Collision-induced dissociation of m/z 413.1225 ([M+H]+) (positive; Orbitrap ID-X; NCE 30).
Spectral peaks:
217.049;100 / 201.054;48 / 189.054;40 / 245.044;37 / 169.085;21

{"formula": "C22H20O8", "class": "Lignans, neolignans and related compounds / Lignan lactones", "name": "Podophyllotoxone", "smiles": "COc1cc(C2c3cc4c(cc3C(=O)C3COC(=O)C32)OCO4)cc(OC)c1OC", "reported_from": "Sinopodophyllum hexandrum, Podophyllum peltatum and others"}
